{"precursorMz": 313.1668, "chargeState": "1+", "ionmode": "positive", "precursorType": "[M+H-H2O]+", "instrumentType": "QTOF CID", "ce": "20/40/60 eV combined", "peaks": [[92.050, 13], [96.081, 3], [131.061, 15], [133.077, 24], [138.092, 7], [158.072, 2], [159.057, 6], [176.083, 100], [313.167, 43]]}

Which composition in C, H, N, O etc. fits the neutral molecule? C17H22N4O3. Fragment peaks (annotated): 176.083 C9H10N3O+; 159.057 C9H7N2O+; 138.092 C8H12NO+; 133.077 C8H9N2+; 131.061 C8H7N2+. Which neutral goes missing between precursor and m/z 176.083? C8H11NO. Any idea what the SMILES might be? Cc1ncoc1C(=O)N1CC2CCCC2(c2nc(C(C)C)no2)C1.
